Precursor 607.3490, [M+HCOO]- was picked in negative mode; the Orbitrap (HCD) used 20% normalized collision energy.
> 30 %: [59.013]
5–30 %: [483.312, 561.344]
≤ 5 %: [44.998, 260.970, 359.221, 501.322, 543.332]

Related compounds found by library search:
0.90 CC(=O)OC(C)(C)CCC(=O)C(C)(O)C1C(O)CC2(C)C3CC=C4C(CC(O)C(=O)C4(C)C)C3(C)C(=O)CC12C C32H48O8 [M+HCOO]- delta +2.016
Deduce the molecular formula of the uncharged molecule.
C32H50O8
Deduce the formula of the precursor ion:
C33H51O10-
Main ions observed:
561.344 C32H49O8-, 501.322 C30H45O6-, 483.312 C30H43O5-
So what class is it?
Cucurbitacins
Identify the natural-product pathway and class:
Terpenoids / Triterpenoids / Cucurbitane triterpenoids
Give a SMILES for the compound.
CC(=O)OC(C)(C)CCC(=O)C(C)(O)C1C(O)CC2(C)C3CC=C4C(CC(O)C(O)C4(C)C)C3(C)C(=O)CC12C
Compound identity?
Cucurbitacin IIa
Organism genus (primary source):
Hemsleya
